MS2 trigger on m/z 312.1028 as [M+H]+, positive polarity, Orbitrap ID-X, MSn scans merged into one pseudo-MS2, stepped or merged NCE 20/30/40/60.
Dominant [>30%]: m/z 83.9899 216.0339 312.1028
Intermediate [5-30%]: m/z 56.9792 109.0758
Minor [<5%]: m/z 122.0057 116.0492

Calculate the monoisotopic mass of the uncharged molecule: 311.0953. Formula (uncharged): C14H13N7S. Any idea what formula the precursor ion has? C14H14N7S+. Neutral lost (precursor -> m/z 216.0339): C5H8N2. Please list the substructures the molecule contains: pyridine, pyrazole. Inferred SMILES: Cc1cc(C)n(Cc2nnc3sc(-c4ccncc4)nn23)n1.
